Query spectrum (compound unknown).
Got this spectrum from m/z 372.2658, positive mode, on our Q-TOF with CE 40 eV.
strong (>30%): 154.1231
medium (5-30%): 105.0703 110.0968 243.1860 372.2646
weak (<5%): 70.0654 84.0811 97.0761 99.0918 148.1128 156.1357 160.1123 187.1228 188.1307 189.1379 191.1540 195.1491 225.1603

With [M+H]+ as the ion type, we get M = 372.2658 - 1.0073 = 371.2585.
Formula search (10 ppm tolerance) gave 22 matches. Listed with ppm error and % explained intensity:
C20H38NO3P -1.1 ppm, 87%
C22H33N3O2 +3.4 ppm, 99%
C15H30FN9O +7.5 ppm, 99%
Coverage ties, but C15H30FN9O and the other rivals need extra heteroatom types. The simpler C22H33N3O2 is right (+3.4 ppm; RDBE 8).
Assign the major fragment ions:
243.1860 C16H23N2+, loss of C6H11NO2
225.1603 C12H21N2O2+, loss of C10H13N
154.1231 C9H16NO+, loss of C13H18N2O
110.0968 C7H12N+, loss of C15H22N2O2
105.0703 C8H9+, loss of C14H25N3O2
Note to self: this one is O=C1C(N2CCN(CCc3ccccc3)CC2)CCCN1C1CCOCC1, C22H33N3O2.
